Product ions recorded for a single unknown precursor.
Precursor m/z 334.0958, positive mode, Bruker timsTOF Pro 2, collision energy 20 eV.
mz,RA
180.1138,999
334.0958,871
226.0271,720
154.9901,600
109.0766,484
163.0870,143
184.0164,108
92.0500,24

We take [M+H]+, so the intact neutral weighs 334.0958 - 1.0073 = 333.0885 Da.
Elemental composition C16H16ClN3O3 (+1.5 ppm, RDBE 10), picked from 73 formulas within 10 ppm.
Annotated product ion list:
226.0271 C10H9ClNO3+, loss of C6H8N2
180.1138 C9H14N3O+, loss of C7H3ClO2
163.0870 C9H11N2O+, loss of C7H6ClNO2
154.9901 C7H4ClO2+, loss of C9H13N3O
109.0766 C6H9N2+, loss of C10H8ClNO3
Matched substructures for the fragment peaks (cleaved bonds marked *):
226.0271 *C(=O)CCNC(=O)c1ccc(O)c(Cl)c1
180.1138 *NCCC(=O)NCc1cccnc1
163.0870 *CCC(=O)NCc1cccnc1
154.9901 *C(=O)c1ccc(O)c(Cl)c1
Hit: 3-[(3-chloro-4-hydroxyphenyl)formamido]-N-[(pyridin-3-yl)methyl]propanamide, C16H16ClN3O3, O=C(CCNC(=O)c1ccc(O)c(Cl)c1)NCc1cccnc1
